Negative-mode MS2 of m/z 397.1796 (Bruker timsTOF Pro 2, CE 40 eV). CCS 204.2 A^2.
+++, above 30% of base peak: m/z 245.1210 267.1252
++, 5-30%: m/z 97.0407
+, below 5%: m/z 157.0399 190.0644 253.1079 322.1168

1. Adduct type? [M-H]-
2. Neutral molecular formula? C20H23FN6O2
3. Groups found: amide, benzene ring, aryl fluoride
4. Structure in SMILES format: Cc1noc(CCCC(=O)Nc2cc(-c3nnc4n3CCCCC4)ccc2F)n1
